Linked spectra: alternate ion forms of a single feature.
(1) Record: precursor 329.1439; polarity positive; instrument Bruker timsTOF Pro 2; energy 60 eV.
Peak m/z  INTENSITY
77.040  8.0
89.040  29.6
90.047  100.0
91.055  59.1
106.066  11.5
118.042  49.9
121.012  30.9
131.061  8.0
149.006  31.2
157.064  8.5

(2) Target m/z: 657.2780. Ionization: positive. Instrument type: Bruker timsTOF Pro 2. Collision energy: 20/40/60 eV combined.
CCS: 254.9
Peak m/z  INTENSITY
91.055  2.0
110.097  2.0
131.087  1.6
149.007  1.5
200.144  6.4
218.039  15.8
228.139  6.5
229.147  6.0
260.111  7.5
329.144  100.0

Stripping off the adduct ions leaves 328.1366 from 329.1439 as [M+H]+, 328.1354 from 657.2780 as [2M+H]+.
Question: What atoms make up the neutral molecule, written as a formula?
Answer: C17H20N4OS
Question: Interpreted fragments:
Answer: from the [2M+H]+ precursor, 329.144 C17H21N4OS+, 260.111 C15H18NOS+, 228.139 C15H18NO+, 218.039 C10H8N3OS+, 200.144 C14H18N+
Question: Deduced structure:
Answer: O=C(c1ccc(CSc2nnc[nH]2)cc1)N1CCCC1C1CC1
